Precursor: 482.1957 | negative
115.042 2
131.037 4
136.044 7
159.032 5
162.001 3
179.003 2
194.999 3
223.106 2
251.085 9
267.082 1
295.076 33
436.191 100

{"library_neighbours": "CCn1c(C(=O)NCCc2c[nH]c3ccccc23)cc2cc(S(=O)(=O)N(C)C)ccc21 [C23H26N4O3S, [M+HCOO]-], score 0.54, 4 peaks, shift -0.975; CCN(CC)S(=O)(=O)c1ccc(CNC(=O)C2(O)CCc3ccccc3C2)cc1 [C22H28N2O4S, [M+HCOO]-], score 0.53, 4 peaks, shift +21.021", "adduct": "[M+HCOO]-", "candidate_formulas": "C22H24FN7O2 (-0.1 ppm), C19H33F2N3O2S2 (-1.7 ppm), C21H31N3O5S (-2.2 ppm), C12H30F2N7O6P (+2.7 ppm), C14H33FN3O9P (+8.4 ppm); 140 CHNOPSFCl formulas within 10 ppm", "formula": "C21H31N3O5S", "fragments": "436.191 C21H30N3O5S-, 251.085 C12H15N2O2S-, 136.044 C4H10NO2S-", "rdbe": "8", "smiles": "CCN(CC)S(=O)(=O)c1cccc(C(=O)NCC(=O)N2CCCC3COCCC32)c1", "name": "3-(diethylsulfamoyl)-N-(2-{octahydro-1H-pyrano[4,3-b]pyridin-1-yl}-2-oxoethyl)benzamide", "instrument": "Bruker timsTOF Pro 2", "collision_energy": "stepped 20/40/60 eV", "ccs": "206.8"}
